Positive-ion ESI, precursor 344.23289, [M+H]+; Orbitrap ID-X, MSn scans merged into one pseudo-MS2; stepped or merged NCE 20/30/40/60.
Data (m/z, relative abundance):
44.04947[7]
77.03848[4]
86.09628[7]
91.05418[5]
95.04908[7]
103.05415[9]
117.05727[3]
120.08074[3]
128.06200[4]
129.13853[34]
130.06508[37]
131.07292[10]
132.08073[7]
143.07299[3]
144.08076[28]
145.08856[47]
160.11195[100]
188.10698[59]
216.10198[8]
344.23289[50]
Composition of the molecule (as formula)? C20H29N3O2. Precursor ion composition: C20H30N3O2+. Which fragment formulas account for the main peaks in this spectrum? 188.10698 C12H14NO+, 160.11195 C11H14N+, 145.08856 C10H11N+. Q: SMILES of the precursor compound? CCCN1CCN(C(=O)CN2C(=O)C(C)(C)c3cc(C)ccc32)CC1. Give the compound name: 3,3,5-TRIMETHYL-1-[2-OXO-2-(4-PROPYLPIPERAZIN-1-YL)ETHYL]-2,3-DIHYDRO-1H-INDOL-2-ONE.
